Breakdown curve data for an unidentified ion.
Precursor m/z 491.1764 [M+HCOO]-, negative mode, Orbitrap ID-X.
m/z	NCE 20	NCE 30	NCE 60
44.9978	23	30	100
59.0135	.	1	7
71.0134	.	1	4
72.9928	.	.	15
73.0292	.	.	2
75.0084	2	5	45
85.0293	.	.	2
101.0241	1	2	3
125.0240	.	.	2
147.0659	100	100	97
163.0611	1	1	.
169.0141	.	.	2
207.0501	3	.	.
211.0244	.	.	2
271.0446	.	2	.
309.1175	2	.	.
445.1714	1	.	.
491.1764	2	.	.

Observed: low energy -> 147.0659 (C6H11O4-) base peak; high energy -> 44.9978 (CHO2-) base peak.
fragments: 147.0659 C6H11O4-; 75.0084 C2H3O3-; 72.9928 C2HO3-; 44.9978 CHO2-
formula: C20H30O11
smiles: CCC(C)(O)C(O)C(=O)OCc1ccc(OC2OC(CO)C(O)C(O)C2O)c(OC)c1
